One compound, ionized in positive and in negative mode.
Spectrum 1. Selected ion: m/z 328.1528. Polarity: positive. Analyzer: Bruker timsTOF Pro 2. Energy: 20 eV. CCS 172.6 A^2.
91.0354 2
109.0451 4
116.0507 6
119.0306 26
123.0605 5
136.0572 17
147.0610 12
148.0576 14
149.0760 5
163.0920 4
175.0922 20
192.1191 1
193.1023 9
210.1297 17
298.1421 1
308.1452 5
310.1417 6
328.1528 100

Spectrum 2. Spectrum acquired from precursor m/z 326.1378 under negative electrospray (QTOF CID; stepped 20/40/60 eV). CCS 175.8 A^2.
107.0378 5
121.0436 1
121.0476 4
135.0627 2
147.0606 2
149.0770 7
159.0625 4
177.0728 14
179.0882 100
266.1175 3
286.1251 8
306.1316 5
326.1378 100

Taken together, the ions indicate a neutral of 327.1455 from 328.1528 as [M+H]+; 327.1451 from 326.1378 as [M-H]-.
{"formula": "C17H20F3NO2", "fragments": "from the [M-H]- precursor, 306.1316 C17H18F2NO2-; 286.1251 C17H17FNO2-; 179.0882 C11H12FO-; 149.0770 C10H10F-; 107.0378 C6H5NO-", "smiles": "O=C(NCC1(c2cccc(F)c2)CCOCC1)C1CC1C(F)F"}
